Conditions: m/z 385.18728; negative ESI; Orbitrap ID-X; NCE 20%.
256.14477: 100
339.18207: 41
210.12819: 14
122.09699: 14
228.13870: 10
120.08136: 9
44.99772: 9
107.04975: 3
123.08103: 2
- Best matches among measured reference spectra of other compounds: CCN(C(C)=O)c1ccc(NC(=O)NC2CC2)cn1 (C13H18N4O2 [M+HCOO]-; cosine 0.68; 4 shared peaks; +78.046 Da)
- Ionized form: [M+HCOO]-
- Exact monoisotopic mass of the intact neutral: 340.1899
- Empirical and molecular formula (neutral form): C19H24N4O2
- Which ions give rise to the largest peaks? 339.18207 C19H23N4O2-, 256.14477 C15H18N3O-, 120.08136 C8H10N-
- Structure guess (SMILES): O=C(NC1CC1)C(c1ccccc1)n1cc(C2(O)CCCCC2)nn1
